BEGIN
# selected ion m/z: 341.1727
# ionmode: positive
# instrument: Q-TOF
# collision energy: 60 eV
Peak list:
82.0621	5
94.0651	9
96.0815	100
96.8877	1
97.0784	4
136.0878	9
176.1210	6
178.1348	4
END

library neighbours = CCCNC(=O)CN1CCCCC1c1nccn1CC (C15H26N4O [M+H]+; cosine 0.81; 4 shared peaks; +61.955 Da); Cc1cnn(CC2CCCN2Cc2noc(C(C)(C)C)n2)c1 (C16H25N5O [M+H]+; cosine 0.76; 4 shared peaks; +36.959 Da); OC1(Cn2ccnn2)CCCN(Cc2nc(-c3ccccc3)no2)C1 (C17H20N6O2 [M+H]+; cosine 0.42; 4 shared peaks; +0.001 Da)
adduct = [M+H]+
formula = C17H20N6O2
fragments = 178.1348 C10H16N3+; 136.0878 C7H10N3+; 96.0815 C6H10N+; 94.0651 C6H8N+
smiles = c1coc(-c2noc(CN3CCC(c4nnc5n4CCC5)CC3)n2)c1
